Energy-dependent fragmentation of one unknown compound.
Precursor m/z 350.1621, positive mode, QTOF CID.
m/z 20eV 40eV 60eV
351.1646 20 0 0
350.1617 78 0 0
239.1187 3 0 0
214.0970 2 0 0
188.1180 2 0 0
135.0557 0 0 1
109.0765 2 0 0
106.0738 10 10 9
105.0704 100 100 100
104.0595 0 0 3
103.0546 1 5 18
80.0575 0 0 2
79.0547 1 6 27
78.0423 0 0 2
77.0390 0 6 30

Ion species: [M+H]+
What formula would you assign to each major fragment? 105.0704 C8H9+, 103.0546 C8H7+, 79.0547 C6H7+, 77.0390 C6H5+
Neutral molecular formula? C19H19N5O2
Give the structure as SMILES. Cc1cccc(Cn2nccc2NC(=O)C(=O)NCc2cccnc2)c1
